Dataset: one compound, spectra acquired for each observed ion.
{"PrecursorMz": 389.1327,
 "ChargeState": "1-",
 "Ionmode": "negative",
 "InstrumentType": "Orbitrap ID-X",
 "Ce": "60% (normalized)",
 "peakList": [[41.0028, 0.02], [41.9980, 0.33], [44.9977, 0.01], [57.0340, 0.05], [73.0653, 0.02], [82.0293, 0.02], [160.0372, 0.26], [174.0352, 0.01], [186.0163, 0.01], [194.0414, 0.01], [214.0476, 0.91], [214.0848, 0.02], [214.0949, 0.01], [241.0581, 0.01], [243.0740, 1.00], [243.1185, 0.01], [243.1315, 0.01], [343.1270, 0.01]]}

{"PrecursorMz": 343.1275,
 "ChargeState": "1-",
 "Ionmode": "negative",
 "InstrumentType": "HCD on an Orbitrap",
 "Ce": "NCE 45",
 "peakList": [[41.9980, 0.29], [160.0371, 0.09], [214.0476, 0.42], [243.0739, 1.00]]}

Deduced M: 344.1345 from 389.1327 as [M+HCOO]-; 344.1348 from 343.1275 as [M-H]-.
1. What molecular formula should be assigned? C16H19F3N2O3
2. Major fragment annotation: from the [M-H]- precursor, 41.9980 CNO-
3. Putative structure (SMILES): CC(C)(C)OC(=O)N1CC(C(=O)Nc2cccc(C(F)(F)F)c2)C1
